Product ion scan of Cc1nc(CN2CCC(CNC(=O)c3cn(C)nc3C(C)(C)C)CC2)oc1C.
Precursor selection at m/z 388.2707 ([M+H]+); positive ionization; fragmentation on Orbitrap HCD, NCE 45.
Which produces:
m/z 165.1023 ... 100% <C9H13N2O+>, 110.0599 ... 7% <C6H8NO+>, 291.2192 ... 6% <C16H27N4O+>, 98.0962 ... 5% <C6H12N+>, 112.1119 ... 5% <C7H14N+>, 197.2016 ... 3%
